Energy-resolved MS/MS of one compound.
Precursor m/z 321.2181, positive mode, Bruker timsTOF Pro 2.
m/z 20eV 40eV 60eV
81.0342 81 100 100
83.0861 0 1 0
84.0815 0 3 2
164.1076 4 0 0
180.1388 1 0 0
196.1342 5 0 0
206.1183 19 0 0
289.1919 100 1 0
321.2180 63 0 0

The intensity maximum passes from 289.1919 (C17H25N2O2+) at low energy to 81.0342 (C5H5O+) at high energy.
ADDUCT: [M+H]+
FORMULA: C18H28N2O3
NAME: 1-cyclohexyl-1-[(furan-3-yl)methyl]-3-[(1-methoxycyclobutyl)methyl]urea
SMILES: COC1(CNC(=O)N(Cc2ccoc2)C2CCCCC2)CCC1
